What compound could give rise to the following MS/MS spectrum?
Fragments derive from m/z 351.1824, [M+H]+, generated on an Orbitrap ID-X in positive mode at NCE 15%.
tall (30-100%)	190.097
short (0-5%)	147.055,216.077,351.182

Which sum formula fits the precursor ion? C20H23N4O2+
Fragment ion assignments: 190.097 C10H12N3O+
The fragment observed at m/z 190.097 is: C10H12N3O+
Lost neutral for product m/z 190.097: C10H11NO
Which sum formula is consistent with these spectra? C20H22N4O2
Can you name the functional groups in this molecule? urea, benzene ring, pyrimidine
Structure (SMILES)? Cc1cccc(CCNC(=O)N(C)Cc2nc3ccccc3c(=O)[nH]2)c1
